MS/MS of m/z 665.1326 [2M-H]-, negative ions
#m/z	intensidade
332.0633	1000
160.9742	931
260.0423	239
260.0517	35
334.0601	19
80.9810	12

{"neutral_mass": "333.0705", "formula": "C13H19NO5S2", "smiles": "CC(C)CN(CCC(=O)O)C(=O)c1ccc(S(C)(=O)=O)s1", "instrument": "Bruker timsTOF Pro 2", "collision_energy": "stepped 20/40/60 eV", "ccs": "243.7"}
